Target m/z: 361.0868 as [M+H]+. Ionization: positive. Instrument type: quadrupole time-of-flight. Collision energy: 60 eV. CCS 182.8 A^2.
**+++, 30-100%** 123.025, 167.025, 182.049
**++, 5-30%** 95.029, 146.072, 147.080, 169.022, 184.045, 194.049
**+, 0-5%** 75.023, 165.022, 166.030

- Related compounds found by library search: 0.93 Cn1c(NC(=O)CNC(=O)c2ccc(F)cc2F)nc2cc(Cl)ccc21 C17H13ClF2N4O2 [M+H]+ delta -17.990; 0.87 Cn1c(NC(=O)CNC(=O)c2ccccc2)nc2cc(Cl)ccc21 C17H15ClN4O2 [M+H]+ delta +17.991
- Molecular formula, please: C17H14ClFN4O2
- Annotated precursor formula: C17H15ClFN4O2+
- Loss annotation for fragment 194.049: C8H6FNO2
- Compound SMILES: Cn1c(NC(=O)CNC(=O)c2ccccc2F)nc2cc(Cl)ccc21
